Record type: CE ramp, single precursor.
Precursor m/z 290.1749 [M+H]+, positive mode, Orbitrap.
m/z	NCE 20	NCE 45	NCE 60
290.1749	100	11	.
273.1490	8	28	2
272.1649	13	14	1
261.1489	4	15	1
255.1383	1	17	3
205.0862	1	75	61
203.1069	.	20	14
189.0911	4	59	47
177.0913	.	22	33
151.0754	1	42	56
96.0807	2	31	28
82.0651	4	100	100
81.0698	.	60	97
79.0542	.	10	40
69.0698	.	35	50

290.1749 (C17H24NO3+) dominates at low energy and 82.0651 (C5H8N+) at high energy.
Major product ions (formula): 273.1490 C17H21O3+; 272.1649 C17H22NO2+; 261.1489 C16H21O3+; 255.1383 C17H19O2+; 205.0862 C12H13O3+; 203.1069 C13H15O2+; 189.0911 C12H13O2+; 177.0913 C11H13O2+
Deduce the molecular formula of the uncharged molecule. C17H23NO3
Compound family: Benzenoids > Indanes > Indanones
Tentative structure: COc1cc2c(cc1OC)C(=O)C(CC1CCNCC1)C2
